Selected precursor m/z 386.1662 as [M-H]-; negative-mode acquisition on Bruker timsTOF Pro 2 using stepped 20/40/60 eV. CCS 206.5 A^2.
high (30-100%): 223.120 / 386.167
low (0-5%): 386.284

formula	C19H25N5O2S
smiles	Cc1cc(C)cc(-c2nnc(NC(=O)N3CCC4OCCN(C)C4C3)s2)c1
